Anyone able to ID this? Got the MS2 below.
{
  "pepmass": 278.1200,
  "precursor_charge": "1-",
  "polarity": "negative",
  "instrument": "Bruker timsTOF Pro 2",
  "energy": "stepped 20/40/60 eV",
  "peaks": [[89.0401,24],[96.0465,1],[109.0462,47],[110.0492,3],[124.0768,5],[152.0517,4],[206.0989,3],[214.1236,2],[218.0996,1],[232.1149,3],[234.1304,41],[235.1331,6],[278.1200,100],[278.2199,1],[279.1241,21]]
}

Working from [M-H]-: M = 278.1200 + 1.0073 = 279.1273 Da.
formula_candidates=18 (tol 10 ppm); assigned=C15H18FNO3; error=+0.7 ppm; rdbe=7
Annotated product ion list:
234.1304 C14H17FNO-, loss of carbon dioxide (CO2)
152.0517 C8H7FNO-, loss of C7H10O2
124.0768 C7H10NO-, loss of C8H7FO2
109.0462 C7H6F-, loss of C8H11NO3
89.0401 C7H5-, loss of C8H12FNO3
Pieces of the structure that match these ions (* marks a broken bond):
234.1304 *CC1CCN(C(=O)c2cccc(F)c2C)CC1
152.0517 *N(*)C(=O)c1cccc(F)c1C
109.0462 *c1cccc(F)c1C
89.0401 *c1cccc(*)c1C
Annotation: Cc1c(F)cccc1C(=O)N1CCC(CC(=O)O)CC1, C15H18FNO3
